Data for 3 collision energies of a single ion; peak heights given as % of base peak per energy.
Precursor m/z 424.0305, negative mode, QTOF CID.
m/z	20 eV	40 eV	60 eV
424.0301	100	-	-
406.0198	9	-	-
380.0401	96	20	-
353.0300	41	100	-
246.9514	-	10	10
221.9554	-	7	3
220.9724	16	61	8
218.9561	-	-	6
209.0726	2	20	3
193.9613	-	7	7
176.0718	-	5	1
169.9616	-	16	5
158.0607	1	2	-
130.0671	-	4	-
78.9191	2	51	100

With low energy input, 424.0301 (C20H15BrN3O3-) is the prominent product ion; with high energy input, 78.9191 (Br-) is.
- How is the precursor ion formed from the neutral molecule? [M-H]-
- what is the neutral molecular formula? C20H16BrN3O3
- Enter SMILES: C1c2ccccc2CN(C(=O)c2cnn(-c3ccc(Br)cc3)c2)C1C(=O)O
- State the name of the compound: 2-[1-(4-bromophenyl)-1H-pyrazole-4-carbonyl]-1,2,3,4-tetrahydroisoquinoline-3-carboxylic acid
